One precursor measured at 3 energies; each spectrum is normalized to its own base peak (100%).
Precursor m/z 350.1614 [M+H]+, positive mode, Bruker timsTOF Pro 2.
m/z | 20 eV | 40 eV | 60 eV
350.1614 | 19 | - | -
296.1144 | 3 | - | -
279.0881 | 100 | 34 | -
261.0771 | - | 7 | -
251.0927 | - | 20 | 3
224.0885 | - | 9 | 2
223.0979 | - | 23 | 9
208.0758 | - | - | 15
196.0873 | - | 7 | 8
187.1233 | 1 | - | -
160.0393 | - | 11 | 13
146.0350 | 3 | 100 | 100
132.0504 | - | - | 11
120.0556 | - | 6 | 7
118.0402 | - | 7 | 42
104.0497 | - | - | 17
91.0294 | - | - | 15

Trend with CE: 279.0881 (C15H11N4O2+) dominant early, 146.0350 (C7H4N3O+) dominant late.
- What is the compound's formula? C19H19N5O2
- Report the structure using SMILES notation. Cc1ccc(C(=O)NCC2CC2)cc1NC(=O)c1cn2cccnc2n1
